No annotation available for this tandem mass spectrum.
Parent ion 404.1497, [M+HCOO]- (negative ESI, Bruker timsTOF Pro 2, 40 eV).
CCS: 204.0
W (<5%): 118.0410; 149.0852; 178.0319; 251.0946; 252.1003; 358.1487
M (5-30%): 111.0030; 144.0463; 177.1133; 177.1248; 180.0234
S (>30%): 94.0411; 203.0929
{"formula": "C18H22ClN5O", "name": "1-[(1R)-1-(3-chlorophenyl)ethyl]-3-[1-(pyridazin-3-yl)piperidin-4-yl]urea", "smiles": "CC(NC(=O)NC1CCN(c2cccnn2)CC1)c1cccc(Cl)c1"}
